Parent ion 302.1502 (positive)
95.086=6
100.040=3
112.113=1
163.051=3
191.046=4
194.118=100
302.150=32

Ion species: [M+H]+. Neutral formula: C16H19N3O3. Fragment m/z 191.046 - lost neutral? C7H13N. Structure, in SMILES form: O=C(CCc1nc(-c2ccoc2)no1)N1CCC(C2CC2)C1. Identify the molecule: 1-(3-cyclopropylpyrrolidin-1-yl)-3-[3-(furan-3-yl)-1,2,4-oxadiazol-5-yl]propan-1-one. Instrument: Bruker timsTOF Pro 2. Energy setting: 20 eV. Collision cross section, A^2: 174.5.
